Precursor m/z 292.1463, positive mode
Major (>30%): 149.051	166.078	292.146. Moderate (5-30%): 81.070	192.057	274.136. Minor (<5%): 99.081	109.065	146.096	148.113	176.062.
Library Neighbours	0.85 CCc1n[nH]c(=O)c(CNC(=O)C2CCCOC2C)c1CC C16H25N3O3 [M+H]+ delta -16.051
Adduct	[M+H]+
Formula	C15H18FN3O2
Precursor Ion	C15H19FN3O2+
Fragments	192.057 C9H7FN3O+, 166.078 C8H9FN3+, 149.051 C8H6FN2+
Smiles	CC(O)(C(=O)NCc1nc2cc(F)ccc2[nH]1)C1CCC1
Instrument	Bruker timsTOF Pro 2
Collision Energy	20 eV
Ccs	169.7
